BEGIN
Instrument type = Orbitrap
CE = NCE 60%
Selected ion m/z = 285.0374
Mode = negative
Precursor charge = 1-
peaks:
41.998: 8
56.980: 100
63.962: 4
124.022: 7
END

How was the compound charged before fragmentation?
[M-H]-
Which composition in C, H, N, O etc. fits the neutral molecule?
C11H14N2O3S2
Which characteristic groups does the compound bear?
amide; sulfonamide; thiazole
Which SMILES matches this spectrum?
C1CCC1S(=O)(=O)NC(=O)c1cnc(C2CC2)s1
